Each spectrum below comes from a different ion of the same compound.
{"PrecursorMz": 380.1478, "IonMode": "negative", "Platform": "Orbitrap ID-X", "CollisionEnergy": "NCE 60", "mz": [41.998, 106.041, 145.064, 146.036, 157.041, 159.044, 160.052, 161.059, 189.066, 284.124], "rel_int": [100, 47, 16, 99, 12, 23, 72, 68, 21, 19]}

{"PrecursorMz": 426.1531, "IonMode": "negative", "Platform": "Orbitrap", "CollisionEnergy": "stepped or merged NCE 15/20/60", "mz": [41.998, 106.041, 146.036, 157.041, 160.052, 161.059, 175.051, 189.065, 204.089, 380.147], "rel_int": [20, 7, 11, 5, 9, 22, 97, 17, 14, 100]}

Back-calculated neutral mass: 381.1551 from 380.1478 as [M-H]-; 381.1549 from 426.1531 as [M+HCOO]-.
formula	C18H19N7O3
fragments	from the [M-H]- precursor, 160.052 C8H6N3O-, 159.044 C8H5N3O-, 157.041 C9H5N2O-, 145.064 C8H7N3-, 41.998 CNO-
smiles	COc1ccc(NC(=O)NCc2cccc(C(N)=O)c2)cc1-n1nnnc1C
